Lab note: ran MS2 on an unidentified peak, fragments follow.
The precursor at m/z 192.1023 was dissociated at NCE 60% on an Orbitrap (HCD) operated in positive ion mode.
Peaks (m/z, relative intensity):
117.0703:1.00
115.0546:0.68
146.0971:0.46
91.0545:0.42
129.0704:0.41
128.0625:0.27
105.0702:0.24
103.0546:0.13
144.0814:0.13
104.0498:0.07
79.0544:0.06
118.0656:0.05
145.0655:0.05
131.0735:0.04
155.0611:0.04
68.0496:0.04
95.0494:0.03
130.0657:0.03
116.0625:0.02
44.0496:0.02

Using [M+H]+, the arithmetic 192.1023 - 1.0073 gives 191.0950 Da for M.
5 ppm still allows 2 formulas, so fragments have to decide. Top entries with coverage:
C11H13NO2 +2.1 ppm, 99%
C8H14FNO3 -3.9 ppm, 1%
Chosen: C11H13NO2. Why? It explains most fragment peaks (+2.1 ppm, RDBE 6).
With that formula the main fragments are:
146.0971 C10H12N+, loss of formic acid (or H2O + CO) (CH2O2)
144.0814 C10H10N+, loss of CH4O2
129.0704 C10H9+, loss of CH5NO2
128.0625 C10H8+, loss of CH6NO2
117.0703 C9H9+, loss of glycine (C2H5NO2)
115.0546 C9H7+, loss of C2H7NO2
105.0702 C8H9+, loss of C3H5NO2
103.0546 C8H7+, loss of C3H7NO2
91.0545 C7H7+, loss of C4H7NO2; benzyl/tropylium
Candidate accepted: OC(=O)C1NCCC1c1ccccc1, C11H13NO2.
